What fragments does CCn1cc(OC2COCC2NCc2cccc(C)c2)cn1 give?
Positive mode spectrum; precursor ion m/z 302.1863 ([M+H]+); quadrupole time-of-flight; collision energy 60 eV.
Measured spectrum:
**big peaks [above 30% of base peak]** 77.0389 [C6H5+], 79.0545 [C6H7+], 103.0545 [C8H7+], 105.0702 [C8H9+]
**small peaks [below 5%]** 97.0399 [C4H5N2O+]
